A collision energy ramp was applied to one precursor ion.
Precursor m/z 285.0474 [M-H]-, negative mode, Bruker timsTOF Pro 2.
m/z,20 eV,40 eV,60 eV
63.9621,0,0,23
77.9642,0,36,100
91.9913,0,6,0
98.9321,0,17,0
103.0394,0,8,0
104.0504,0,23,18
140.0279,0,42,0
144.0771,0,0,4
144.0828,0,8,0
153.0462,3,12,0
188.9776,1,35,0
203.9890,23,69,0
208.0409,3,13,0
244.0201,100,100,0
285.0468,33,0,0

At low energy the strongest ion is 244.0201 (C10H11ClNO2S-), but at high energy 77.9642 (NO2S-) outgrows it.
Question: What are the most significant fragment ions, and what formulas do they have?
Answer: 244.0201 C10H11ClNO2S-; 203.9890 C7H7ClNO2S-; 188.9776 C7H6ClO2S-; 77.9642 NO2S-; 63.9621 O2S-
Question: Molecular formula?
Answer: C12H15ClN2O2S
Question: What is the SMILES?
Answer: CCC(CC#N)NS(=O)(=O)c1cc(C)ccc1Cl
Question: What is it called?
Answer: 2-chloro-N-(1-cyanobutan-2-yl)-5-methylbenzene-1-sulfonamide
